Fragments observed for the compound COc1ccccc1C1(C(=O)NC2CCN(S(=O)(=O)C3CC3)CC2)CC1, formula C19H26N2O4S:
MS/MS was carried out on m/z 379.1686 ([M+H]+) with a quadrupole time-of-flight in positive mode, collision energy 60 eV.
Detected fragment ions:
91.0543/100, 107.0493/15, 115.0546/20, 117.0702/13, 119.0859/10, 131.0498/11, 132.0574/22, 147.0807/17
CCS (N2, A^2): 186.4
